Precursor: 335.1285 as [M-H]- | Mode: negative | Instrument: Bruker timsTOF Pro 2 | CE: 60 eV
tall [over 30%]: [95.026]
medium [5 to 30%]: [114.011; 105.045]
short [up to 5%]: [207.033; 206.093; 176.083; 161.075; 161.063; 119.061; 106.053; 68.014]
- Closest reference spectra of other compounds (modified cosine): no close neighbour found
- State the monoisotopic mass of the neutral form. 336.1353
- Chemical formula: C16H21ClN4O2
- Give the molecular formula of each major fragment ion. 114.011 C5H5ClN-; 105.045 C6H5N2-; 95.026 C4H3N2O-
- Proposed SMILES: CN(Cc1cc(Cl)cn1C)C(=O)C1CCCOC1c1cn[nH]c1
